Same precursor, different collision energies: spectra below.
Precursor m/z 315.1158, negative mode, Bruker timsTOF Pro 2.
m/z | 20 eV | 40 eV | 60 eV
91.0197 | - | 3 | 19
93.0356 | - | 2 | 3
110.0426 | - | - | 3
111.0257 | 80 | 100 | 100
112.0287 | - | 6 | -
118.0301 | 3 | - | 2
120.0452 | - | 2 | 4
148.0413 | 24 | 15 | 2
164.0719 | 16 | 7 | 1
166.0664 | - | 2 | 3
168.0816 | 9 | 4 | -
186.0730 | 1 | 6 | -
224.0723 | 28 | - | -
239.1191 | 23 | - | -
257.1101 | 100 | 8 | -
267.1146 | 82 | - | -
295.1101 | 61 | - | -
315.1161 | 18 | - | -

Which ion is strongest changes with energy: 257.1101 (C15H14FN2O-) at the low end, 111.0257 (C6H4FO-) at the high end.
Ion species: [M-H]-
What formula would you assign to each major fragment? 295.1101 C17H15N2O3-, 257.1101 C15H14FN2O-, 239.1191 C15H15N2O-, 164.0719 C9H10NO2-, 111.0257 C6H4FO-
Provide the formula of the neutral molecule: C17H17FN2O3
Annotated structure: O=C(NCC)c1cccc(NC(=O)COc2ccccc2F)c1
Name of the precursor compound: N-ethyl-3-[2-(2-fluorophenoxy)acetamido]benzamide
